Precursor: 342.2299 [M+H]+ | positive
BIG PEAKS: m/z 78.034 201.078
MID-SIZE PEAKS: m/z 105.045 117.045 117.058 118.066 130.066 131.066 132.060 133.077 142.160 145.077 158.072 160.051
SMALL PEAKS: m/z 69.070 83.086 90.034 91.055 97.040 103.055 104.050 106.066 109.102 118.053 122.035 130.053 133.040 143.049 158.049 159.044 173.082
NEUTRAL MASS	341.2216
CANDIDATE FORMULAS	C11H29ClFN9 (+2.3 ppm), C19H27N5O (+3.1 ppm), C14H33FN3O3P (-5.1 ppm), C18H31NO5 (+7.0 ppm); 16 CHNOPSFCl formulas within 10 ppm
FORMULA	C19H27N5O
SMILES	Cc1cc(NC(=O)N(C)CCC2CCCCC2)n(-c2ccccn2)n1
INSTRUMENT	Bruker timsTOF Pro 2
COLLISION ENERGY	60 eV
CCS	189.4
